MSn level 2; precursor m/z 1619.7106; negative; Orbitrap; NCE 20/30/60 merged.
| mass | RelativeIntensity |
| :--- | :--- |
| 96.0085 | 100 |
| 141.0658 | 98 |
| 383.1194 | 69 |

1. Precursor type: [M]-
2. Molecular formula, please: C72H101N17O26
3. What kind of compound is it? Organic acids and derivatives > Peptidomimetics > Depsipeptides
4. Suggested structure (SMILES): CCCCCCCCCC(=O)NC(Cc1c[nH]c2ccccc12)C(=O)NC(CC(N)=O)C(=O)NC(CC(=O)O)C(=O)NC1C(=O)NCC(=O)NC(CCCN)C(=O)NC(CC(=O)O)C(=O)NC(C)C(=O)NC(CC(=O)O)C(=O)NCC(=O)NC(CO)C(=O)NC(C(C)CC(=O)O)C(=O)NC(CC(=O)c2ccccc2N)C(=O)OC1C
5. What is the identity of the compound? Daptomycin
